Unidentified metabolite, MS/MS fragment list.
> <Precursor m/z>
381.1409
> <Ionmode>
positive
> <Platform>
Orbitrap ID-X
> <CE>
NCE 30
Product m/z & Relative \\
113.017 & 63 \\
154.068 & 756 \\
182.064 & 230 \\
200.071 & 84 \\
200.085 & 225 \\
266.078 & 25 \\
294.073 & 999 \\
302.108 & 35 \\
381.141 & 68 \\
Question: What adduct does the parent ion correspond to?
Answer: [M+H]+
Question: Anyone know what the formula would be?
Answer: C17H24N4O2S2
Question: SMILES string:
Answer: CC(C)(C)c1nc(CC(=O)Nc2nc(CN3CCOCC3)cs2)cs1
